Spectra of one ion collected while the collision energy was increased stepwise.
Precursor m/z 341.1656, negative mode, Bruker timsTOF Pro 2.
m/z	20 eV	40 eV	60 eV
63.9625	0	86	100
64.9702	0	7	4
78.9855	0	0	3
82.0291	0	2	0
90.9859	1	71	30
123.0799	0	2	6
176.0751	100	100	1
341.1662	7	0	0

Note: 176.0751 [C7H14NO2S-] is the top peak at low CE, replaced by 63.9625 [O2S-] once the energy is high.
How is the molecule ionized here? [M-H]-
Determine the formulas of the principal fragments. 176.0751 C7H14NO2S-, 90.9859 C2H3O2S-, 63.9625 O2S-
What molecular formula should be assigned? C15H26N4O3S
Suggested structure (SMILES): CC(C)c1nn(C)cc1NC(=O)N1CCC(C)(C)S(=O)(=O)CC1
Known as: 7,7-dimethyl-N-[1-methyl-3-(propan-2-yl)-1H-pyrazol-4-yl]-1,1-dioxo-1lambda6,4-thiazepane-4-carboxamide
